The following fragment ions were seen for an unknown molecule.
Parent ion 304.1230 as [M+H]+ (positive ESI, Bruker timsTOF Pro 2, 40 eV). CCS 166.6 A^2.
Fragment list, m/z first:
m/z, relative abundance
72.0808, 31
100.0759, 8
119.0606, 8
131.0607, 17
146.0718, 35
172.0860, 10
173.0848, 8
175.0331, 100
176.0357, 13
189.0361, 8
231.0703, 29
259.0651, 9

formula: C14H17N5OS
rdbe: 9
groups: amide, thioether, benzene ring, imidazole
smiles: CC(Sc1nnc2n(C)c3ccccc3n12)C(=O)N(C)C
